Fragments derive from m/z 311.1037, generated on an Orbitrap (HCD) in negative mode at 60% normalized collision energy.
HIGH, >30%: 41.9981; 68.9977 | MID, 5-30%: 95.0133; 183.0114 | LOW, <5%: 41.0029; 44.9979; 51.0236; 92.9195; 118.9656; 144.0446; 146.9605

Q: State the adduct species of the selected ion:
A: [M-H]-
Q: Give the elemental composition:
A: C17H16N2O4
Q: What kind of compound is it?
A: Organoheterocyclic compounds > Indoles and derivatives > Indoles
Q: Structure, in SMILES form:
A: COc1ccc2[nH]cc(CCNC(=O)c3cc(=O)cco3)c2c1
Q: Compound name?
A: Piromelatine
